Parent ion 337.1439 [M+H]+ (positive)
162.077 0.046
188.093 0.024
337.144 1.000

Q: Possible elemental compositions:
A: C14H20N6O2S (-0.7 ppm), C14H17F5N4 (-2.1 ppm), C13H24F4O3S (-4.8 ppm); 29 CHNOPSFCl formulas within 5 ppm
Q: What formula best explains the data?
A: C14H20N6O2S
Q: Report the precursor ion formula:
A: C14H21N6O2S+
Q: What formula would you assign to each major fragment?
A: 162.077 C7H8N5+
Q: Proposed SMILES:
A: CN(CC1CN(c2ncnc3ncn(C)c23)C1)S(=O)(=O)C1CC1
Q: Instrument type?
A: Orbitrap ID-X
Q: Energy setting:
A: 20% (normalized)
